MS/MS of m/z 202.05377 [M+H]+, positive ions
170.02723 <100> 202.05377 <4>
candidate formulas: C6H5F2N5O (+1.4 ppm), C8H11NO3S (+2.6 ppm), C5H12FNO4S (-3.1 ppm); 5 CHNOPSFCl formulas within 5 ppm
formula: C8H11NO3S
fragments: 170.02723 C7H8NO2S+
neutral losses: CH4O (methanol) to 170.02723
smiles: COC(C)c1nc(C)c(C(=O)O)s1
instrument: Orbitrap ID-X
collision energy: 15% (normalized)
